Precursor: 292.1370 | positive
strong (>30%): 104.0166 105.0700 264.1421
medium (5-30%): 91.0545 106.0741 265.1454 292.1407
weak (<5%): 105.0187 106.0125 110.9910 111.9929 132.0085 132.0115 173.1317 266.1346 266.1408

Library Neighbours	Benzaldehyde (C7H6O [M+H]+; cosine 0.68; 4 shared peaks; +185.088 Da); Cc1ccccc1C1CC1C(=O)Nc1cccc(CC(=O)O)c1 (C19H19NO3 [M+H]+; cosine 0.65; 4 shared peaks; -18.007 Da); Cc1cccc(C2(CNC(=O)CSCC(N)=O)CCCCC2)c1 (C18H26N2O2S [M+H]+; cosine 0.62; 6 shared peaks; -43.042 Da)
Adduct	[M+H-NH3]+
Candidate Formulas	C14H18F2N6 (+0.6 ppm), C16H24N2O2S (+1.4 ppm), C13H25FN2O3S (-2.3 ppm), C11H25ClN6S (+4.2 ppm), C13H23ClF2N4 (-5.4 ppm); 27 CHNOPSFCl formulas within 10 ppm
Formula	C16H24N2O2S
Diagnostic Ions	91.0545 = benzyl/tropylium
Smiles	CC(C)(C)C(Cc1ccccc1)NC(=O)CSCC(N)=O
Instrument	Bruker timsTOF Pro 2
Collision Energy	20 eV
Ccs	165.6
